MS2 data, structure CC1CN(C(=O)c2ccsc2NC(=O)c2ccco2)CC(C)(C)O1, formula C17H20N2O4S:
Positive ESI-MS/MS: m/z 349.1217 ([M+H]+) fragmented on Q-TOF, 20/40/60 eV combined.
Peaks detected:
220.0069: 100 C10H6NO3S+; 95.0132: 57 C5H3O2+; 130.1232: 43 C7H16NO+; 151.9807: 19 C6H2NO2S+; 112.1124: 8 C7H14N+; 349.1218: 2 C17H21N2O4S+
CCS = 180.8
